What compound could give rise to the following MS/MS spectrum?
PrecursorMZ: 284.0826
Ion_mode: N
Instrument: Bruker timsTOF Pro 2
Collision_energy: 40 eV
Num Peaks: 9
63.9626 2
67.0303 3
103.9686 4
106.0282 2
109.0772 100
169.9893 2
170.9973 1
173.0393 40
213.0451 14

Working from [M-H]-: M = 284.0826 + 1.0073 = 285.0899 Da.
Formula: C10H15N5O3S, +1.1 ppm, RDBE 6 (one of 32 candidates at 10 ppm).
Taking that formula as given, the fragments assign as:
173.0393 C6H9N2O2S-, loss of C4H5N3O
109.0772 C6H9N2-, loss of C4H5N3O3S
Our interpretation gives N-(5-ethyl-1,2,4-oxadiazol-3-yl)-1-(propan-2-yl)-1H-imidazole-4-sulfonamide (C10H15N5O3S): CCc1nc(NS(=O)(=O)c2cn(C(C)C)cn2)no1
